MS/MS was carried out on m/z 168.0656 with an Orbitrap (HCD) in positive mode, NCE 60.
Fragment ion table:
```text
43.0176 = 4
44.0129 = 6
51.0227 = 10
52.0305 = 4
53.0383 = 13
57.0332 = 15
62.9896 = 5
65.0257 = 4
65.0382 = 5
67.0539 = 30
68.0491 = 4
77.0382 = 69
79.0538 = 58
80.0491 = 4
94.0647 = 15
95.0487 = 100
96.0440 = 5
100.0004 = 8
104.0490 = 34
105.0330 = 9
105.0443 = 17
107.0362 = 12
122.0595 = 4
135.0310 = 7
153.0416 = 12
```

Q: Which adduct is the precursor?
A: [M+H]+
Q: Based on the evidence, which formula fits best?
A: C8H9NO3
Q: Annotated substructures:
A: carboxylic acid, pyridine
Q: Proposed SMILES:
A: CCc1cc(C(=O)O)cc(=O)[nH]1
